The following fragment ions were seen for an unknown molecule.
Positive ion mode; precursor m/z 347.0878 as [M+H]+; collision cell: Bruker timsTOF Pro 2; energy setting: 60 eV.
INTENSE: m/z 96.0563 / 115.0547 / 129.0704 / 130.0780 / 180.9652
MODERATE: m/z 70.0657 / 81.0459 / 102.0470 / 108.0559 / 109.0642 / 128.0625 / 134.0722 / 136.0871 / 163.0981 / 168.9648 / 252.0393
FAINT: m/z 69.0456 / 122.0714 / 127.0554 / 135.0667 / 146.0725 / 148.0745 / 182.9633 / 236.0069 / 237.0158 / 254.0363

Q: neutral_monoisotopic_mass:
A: 346.0793
Q: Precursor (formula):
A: C16H20BrN4+
Q: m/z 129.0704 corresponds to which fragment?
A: C10H9+
Q: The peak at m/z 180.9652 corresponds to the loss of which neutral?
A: C8H14N4
Q: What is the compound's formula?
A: C16H19BrN4
Q: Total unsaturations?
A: 9
Q: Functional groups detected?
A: tertiary amine; aniline nitrogen; benzene ring; piperidine; pyrimidine; aryl bromide
Q: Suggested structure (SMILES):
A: C1CC(c2cccc(Br)c2)CCN1Cc1nccc(N)n1
